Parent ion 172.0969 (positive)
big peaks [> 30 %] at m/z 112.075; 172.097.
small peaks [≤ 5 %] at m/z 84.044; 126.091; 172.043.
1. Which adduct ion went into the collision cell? [M+H]+
2. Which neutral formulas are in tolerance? C8H13NO3 (+0.5 ppm)
3. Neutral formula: C8H13NO3
4. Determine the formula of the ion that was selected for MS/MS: C8H14NO3+
5. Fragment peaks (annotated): 126.091 C7H12NO+, 112.075 C6H10NO+
6. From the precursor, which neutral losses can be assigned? CH2O2 (formic acid (or H2O + CO)) to 126.091, C2H4O2 (acetic acid) to 112.075
7. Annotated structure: CCN1C(=O)CCC1CC(=O)O
8. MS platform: Orbitrap ID-X
9. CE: NCE 20%
